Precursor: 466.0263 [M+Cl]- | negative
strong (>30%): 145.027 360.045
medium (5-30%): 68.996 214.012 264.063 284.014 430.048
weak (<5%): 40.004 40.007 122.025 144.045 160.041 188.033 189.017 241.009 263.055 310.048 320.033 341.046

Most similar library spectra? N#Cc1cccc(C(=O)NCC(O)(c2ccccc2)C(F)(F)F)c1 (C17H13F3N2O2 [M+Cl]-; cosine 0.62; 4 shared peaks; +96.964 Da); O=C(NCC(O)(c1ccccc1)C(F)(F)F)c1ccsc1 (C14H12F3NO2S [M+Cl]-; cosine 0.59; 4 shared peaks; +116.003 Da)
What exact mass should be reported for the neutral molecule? 431.0568
Give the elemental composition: C17H10F9NO2
Major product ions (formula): 430.048 C17H9F9NO2-; 214.012 C9H3F3NO2-; 145.027 C7H4F3-; 68.996 CF3-
Rings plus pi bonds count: 9
Molecular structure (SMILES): O=C(Nc1ccc(C(O)(C(F)(F)F)C(F)(F)F)cc1)c1ccc(C(F)(F)F)cc1
Which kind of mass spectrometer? Orbitrap ID-X
CE: 60% (normalized)
